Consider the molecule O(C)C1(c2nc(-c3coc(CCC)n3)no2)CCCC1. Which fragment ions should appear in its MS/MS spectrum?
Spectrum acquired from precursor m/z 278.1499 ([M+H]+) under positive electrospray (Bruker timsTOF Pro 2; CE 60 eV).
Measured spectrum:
m/z 65.0393 (16) = C5H5+
m/z 67.0549 (100) = C5H7+
m/z 69.0707 (3) = C5H9+
m/z 77.0391 (9)
m/z 95.0496 (19) = C6H7O+
m/z 99.0810 (97) = C6H11O+
m/z 123.0430 (4)
